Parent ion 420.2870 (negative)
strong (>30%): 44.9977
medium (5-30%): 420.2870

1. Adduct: [M+HCOO]-
2. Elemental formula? C22H37N3O2
3. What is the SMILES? C1(N2CCC(NC(=O)NC3C4CCOC4C34CCCC4)CC2)CCCCC1
4. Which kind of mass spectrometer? Orbitrap ID-X
5. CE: merged NCE 15/20/60
